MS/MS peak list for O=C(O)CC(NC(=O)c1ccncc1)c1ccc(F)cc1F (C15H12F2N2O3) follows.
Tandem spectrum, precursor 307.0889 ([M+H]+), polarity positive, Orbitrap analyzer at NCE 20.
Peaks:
123.0551 12%
149.0344 3%
247.0675 14%
307.0886 100%
